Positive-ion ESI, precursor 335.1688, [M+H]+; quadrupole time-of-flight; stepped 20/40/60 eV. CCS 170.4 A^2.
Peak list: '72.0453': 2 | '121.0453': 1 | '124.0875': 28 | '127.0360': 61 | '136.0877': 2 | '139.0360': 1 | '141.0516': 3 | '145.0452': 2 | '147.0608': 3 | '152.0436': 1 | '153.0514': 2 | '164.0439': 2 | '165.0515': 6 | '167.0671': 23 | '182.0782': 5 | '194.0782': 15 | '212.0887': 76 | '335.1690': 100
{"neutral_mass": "334.1605", "precursor_ion": "C17H21F2N4O+", "fragments": "212.0887 C11H12F2NO+; 167.0671 C10H9F2+; 127.0360 C7H5F2+", "formula": "C17H20F2N4O", "rdbe": "9", "groups": "alcohol; tertiary amine; benzene ring; pyrrolidine; aryl fluoride", "smiles": "OC1CC(c2cc(F)ccc2F)N(Cc2nnc3n2CCCC3)C1", "name": "5-(2,5-difluorophenyl)-1-({5H,6H,7H,8H-[1,2,4]triazolo[4,3-a]pyridin-3-yl}methyl)pyrrolidin-3-ol"}
